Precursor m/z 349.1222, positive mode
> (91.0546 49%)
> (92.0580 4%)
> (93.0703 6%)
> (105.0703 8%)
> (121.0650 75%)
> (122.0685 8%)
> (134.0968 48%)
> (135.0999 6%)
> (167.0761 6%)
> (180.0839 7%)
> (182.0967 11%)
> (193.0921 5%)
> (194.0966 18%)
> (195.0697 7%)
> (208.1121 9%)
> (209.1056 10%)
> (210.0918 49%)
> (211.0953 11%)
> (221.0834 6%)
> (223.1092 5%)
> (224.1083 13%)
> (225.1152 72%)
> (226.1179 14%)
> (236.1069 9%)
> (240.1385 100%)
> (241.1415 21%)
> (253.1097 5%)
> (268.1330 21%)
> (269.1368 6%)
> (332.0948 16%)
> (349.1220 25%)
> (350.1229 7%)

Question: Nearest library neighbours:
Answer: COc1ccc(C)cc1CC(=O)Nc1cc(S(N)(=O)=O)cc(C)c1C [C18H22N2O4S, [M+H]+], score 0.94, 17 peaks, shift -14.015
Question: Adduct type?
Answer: [M+H]+
Question: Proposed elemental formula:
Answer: C17H20N2O4S
Question: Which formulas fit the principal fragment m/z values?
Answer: 268.1330 C17H18NO2+, 240.1385 C16H18NO+, 134.0968 C9H12N+, 121.0650 C8H9O+, 91.0546 C7H7+
Question: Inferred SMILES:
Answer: COc1ccccc1CC(=O)Nc1cc(S(N)(=O)=O)cc(C)c1C
Question: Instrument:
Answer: Bruker timsTOF Pro 2
Question: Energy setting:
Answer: stepped 20/40/60 eV
Question: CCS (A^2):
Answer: 187.7
